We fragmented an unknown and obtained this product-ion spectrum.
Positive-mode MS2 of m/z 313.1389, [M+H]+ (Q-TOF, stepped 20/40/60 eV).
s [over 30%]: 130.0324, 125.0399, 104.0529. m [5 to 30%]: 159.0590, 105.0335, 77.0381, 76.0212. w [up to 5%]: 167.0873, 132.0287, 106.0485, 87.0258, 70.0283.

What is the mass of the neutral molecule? 312.1308. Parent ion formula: C15H22FN2O2S+. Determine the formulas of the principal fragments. 130.0324 C5H8NOS+, 125.0399 C7H6FO+, 104.0529 C4H10NS+. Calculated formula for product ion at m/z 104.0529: C4H10NS+. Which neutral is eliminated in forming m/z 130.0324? C10H14FNO. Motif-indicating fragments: 77.0381 = phenyl. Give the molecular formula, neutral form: C15H21FN2O2S. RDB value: 6. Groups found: urea, thioether, benzene ring, aryl fluoride. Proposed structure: CC(C)Oc1ccc(CNC(=O)N2CCSCC2)cc1F.
